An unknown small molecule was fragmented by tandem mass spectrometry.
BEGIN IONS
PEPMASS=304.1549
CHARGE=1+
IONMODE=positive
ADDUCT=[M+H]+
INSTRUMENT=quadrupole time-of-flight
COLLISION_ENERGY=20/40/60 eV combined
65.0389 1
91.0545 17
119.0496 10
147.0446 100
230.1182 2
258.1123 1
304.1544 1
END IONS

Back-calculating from [M+H]+, 304.1549 - 1.0073 yields a neutral mass of 303.1476 Da.
Candidates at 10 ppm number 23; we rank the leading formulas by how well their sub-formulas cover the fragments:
C10H21N7O2S -0.4 ppm, 100%
C17H21NO4 +1.9 ppm, 100%
C15H18FN5O -6.3 ppm, 100%
C8H20F3N7S +7.7 ppm, 85%
Tied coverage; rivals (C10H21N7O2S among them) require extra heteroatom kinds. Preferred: C17H21NO4, +1.9 ppm, RDBE 8.
Explained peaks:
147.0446 C9H7O2+, loss of C8H15NO2
119.0496 C8H7O+, loss of C9H15NO3
91.0545 C7H7+, loss of C10H15NO4; benzyl/tropylium
Substructures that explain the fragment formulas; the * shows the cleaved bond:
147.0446 *C(=O)c1ccc2c(c1)CCO2
119.0496 *c1ccc2c(c1)CCO2
The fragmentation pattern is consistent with CCOC(=O)C1(NC(=O)c2ccc3c(c2)CCO3)CCCC1, formula C17H21NO4.
